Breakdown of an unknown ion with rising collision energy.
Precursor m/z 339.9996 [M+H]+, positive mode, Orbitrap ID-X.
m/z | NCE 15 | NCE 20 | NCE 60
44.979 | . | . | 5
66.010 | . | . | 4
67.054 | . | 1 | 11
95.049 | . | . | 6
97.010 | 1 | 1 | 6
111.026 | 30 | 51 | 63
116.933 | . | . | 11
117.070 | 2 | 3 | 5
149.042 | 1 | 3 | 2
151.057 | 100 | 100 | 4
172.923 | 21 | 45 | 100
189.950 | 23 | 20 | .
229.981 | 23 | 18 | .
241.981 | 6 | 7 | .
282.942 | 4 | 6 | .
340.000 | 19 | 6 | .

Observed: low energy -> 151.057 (C9H11S+) base peak; high energy -> 172.923 (C5H2BrO2+) base peak.
- For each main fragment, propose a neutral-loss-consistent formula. 229.981 C8H9BrNO2+; 189.950 C5H5BrNO2+; 172.923 C5H2BrO2+; 151.057 C9H11S+; 116.933 C3H2Br+; 111.026 C6H7S+; 67.054 C5H7+
- Top-ranked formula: C14H14BrNO2S
- Proposed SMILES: c1(CCN(C(=O)c2ccc(Br)o2)C2CC2)cccs1
